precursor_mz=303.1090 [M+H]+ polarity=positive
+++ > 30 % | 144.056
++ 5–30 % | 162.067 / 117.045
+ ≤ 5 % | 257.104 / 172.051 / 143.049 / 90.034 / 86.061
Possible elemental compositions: C14H14N4O4 (+0.7 ppm), C9H23ClN4OS2 (+5.1 ppm), C12H19FN4S2 (-5.9 ppm), C8H16F2N4O6 (-6.8 ppm); 46 CHNOPSFCl formulas within 10 ppm
Which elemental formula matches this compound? C14H14N4O4
Which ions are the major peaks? 172.051 C9H6N3O+, 144.056 C8H6N3+, 117.045 C7H5N2+
Mass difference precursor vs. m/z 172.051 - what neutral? C5H9NO3
Annotation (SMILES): O=C(O)C1CN(C(=O)c2cccc(-n3cccn3)n2)CCO1
Instrument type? Bruker timsTOF Pro 2
Which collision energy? 40 eV
CCS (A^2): 161.3
